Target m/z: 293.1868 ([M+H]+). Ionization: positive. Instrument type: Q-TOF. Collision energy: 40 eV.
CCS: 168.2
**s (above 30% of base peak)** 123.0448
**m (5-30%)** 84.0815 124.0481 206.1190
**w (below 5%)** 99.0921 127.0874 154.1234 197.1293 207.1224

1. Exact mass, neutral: 292.1787
2. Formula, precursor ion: C16H25N2O3+
3. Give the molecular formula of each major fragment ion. 206.1190 C12H16NO2+; 123.0448 C7H7O2+; 84.0815 C5H10N+
4. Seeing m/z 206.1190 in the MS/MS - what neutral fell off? C4H9NO
5. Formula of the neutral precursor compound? C16H24N2O3
6. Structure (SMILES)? Cc1coc(C(=O)N2CCCC(NC(=O)C(C)C)C2)c1C
7. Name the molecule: N-[1-(3,4-dimethylfuran-2-carbonyl)piperidin-3-yl]-2-methylpropanamide
